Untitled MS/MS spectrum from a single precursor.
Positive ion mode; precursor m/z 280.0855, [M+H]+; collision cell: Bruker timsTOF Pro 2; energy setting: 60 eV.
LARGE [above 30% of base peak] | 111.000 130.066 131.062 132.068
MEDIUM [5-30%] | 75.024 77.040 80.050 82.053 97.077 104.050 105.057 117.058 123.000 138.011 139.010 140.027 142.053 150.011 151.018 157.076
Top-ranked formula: C13H14ClN3O2
Compound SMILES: CC(C)(O)C(=O)Nc1cnn(-c2ccc(Cl)cc2)c1
Proper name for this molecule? N-[1-(4-chlorophenyl)-1H-pyrazol-4-yl]-2-hydroxy-2-methylpropanamide
